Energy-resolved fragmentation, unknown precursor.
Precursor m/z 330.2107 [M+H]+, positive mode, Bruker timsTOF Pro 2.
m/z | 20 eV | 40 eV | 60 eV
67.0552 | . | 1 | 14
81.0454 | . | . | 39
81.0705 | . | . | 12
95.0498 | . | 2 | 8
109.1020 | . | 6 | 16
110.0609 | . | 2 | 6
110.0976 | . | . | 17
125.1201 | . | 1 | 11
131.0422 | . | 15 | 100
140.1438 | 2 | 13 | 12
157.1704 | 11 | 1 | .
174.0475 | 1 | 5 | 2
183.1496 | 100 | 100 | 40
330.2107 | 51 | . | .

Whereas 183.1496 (C10H19N2O+) is the most intense fragment under gentle conditions, 131.0422 (C5H5F2N2+) prevails under harsh ones.
Which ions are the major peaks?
183.1496 C10H19N2O+; 157.1704 C9H21N2+; 140.1438 C9H18N+; 131.0422 C5H5F2N2+; 125.1201 C8H15N+; 110.0976 C7H12N+; 109.1020 C8H13+; 81.0705 C6H9+
Which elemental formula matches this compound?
C15H25F2N5O
Give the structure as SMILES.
C(NC(=O)NCC1N(C)CCCC1(C)C)c1nccn1C(F)F
Putative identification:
3-{[1-(difluoromethyl)-1H-imidazol-2-yl]methyl}-1-[(1,3,3-trimethylpiperidin-2-yl)methyl]urea
